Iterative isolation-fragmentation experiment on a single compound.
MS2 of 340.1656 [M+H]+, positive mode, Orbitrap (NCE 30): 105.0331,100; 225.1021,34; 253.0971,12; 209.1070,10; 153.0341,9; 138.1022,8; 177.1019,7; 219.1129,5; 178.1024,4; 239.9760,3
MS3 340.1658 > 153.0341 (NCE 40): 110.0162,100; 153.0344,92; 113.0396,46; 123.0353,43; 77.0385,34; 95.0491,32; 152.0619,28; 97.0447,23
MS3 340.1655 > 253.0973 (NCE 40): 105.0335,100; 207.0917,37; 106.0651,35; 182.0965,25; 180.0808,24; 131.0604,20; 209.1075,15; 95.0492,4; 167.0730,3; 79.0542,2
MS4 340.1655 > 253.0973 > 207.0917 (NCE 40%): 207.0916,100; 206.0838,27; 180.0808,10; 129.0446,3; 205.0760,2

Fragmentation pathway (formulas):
C19H22N3O3+ -(C4H9NO)-> C15H13N2O2+ -(CH2O2)-> C14H11N2+
1. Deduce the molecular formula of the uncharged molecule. C19H21N3O3
2. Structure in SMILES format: c1ccccc1C(=O)NC(Cc1cccnc1)C(=O)NC1CCOC1
